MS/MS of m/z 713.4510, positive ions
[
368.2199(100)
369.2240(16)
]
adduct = [2M+Na]+
formula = C21H31NO3
precursor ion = C42H62N2NaO6+
fragments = 368.2199 C21H31NNaO3+
instrument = Bruker timsTOF Pro 2
collision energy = 60 eV
ccs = 270.9
